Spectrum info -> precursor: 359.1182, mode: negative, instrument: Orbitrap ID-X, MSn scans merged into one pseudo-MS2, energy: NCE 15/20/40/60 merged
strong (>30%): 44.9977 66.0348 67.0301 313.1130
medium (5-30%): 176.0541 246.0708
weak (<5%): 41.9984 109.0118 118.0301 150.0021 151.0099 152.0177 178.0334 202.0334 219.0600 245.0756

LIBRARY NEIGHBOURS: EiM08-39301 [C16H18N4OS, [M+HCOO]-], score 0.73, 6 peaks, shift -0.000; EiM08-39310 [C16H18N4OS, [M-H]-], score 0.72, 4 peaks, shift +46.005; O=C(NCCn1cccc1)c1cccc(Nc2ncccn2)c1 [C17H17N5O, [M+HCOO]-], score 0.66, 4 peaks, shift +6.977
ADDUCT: [M+HCOO]-
NEUTRAL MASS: 314.1201
FORMULA: C16H18N4OS
PRECURSOR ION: C17H19N4O3S-
NEUTRAL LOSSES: CH2O2 (formic acid from the adduct) to 313.1130
SMILES: O=C(CC(c1ccsc1)n1cccc1)NCCn1cccn1
